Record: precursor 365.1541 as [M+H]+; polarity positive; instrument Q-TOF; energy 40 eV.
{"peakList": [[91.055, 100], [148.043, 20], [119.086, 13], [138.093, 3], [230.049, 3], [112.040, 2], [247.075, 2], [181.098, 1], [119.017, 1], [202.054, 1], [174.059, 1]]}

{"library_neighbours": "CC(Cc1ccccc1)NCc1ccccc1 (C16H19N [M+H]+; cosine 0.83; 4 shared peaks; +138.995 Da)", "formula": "C18H24N2O4S", "fragments": "148.043 C5H10NO2S+, 119.086 C9H11+, 91.055 C7H7+", "diagnostic_ions": "91.055 = benzyl/tropylium", "groups": "amide, lactam, sulfone, benzene ring", "smiles": "CCC(NC(=O)C1CC(=O)N(C2CCS(=O)(=O)C2)C1)c1ccccc1"}
